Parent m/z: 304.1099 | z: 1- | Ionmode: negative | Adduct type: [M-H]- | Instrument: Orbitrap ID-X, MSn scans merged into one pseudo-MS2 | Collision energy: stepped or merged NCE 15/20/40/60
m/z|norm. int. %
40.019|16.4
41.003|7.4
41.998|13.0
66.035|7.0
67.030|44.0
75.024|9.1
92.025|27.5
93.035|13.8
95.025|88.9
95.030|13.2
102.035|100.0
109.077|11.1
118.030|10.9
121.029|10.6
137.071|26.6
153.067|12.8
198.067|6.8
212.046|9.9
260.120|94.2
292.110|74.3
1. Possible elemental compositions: C11H15N9S (+0.2 ppm), C12H20ClF4NO (+0.7 ppm), C15H16FN3O3 (-1.3 ppm), C11H20F4NO2P (+1.3 ppm), C16H20NO3P (-3.0 ppm); 20 CHNOPSFCl formulas within 5 ppm
2. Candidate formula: C15H16FN3O3
3. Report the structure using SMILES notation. CC(C)n1ccc(C(=O)NC(C(=O)O)c2ccccc2F)n1
